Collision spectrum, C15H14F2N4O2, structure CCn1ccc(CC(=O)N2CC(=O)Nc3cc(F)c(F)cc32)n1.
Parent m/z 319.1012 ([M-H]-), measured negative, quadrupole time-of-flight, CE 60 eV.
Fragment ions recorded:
153.028 100 C7H3F2N2-
181.022 73 C8H3F2N2O-
113.015 18
168.014 16 C7H2F2N2O-
133.021 13 C7H2FN2-
138.016 8 C7H2F2N-
169.022 5 C7H3F2N2O-
100.006 4
